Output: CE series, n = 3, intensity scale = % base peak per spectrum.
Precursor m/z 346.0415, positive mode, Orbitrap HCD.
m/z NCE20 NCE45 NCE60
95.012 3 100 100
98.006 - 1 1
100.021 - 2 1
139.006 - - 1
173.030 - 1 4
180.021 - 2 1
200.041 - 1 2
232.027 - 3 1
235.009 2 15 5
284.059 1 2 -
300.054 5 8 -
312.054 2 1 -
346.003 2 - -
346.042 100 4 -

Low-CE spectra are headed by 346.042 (C16H13ClN3O2S+); high-CE spectra are headed by 95.012 (C5H3O2+).
Adduct	[M+H]+
Fragments	235.009 C11H8ClN2S+, 95.012 C5H3O2+
Formula	C16H12ClN3O2S
Smiles	O=C(Nc1c2c(nn1-c1cccc(Cl)c1)CSC2)c1ccco1
